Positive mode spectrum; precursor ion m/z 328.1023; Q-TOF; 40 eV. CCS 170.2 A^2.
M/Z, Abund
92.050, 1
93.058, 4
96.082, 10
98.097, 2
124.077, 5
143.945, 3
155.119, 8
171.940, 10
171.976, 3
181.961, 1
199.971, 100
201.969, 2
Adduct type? [M+H]+. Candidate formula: C14H22BrN3O. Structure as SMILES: CCn1cc(Br)cc1C(=O)N1CCCC(CNC)C1. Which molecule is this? {[1-(4-bromo-1-ethyl-1H-pyrrole-2-carbonyl)piperidin-3-yl]methyl}(methyl)amine.
